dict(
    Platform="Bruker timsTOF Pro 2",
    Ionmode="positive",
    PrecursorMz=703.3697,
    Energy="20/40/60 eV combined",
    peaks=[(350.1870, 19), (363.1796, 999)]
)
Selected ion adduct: [2M+Na]+
Give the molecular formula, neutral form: C19H24N4O2
